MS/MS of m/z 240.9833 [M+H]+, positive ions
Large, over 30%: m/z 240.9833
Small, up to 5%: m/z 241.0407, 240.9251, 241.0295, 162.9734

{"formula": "C9H5ClN2O2S", "rdbe": "8", "instrument": "Orbitrap ID-X", "collision_energy": "15% (normalized)"}
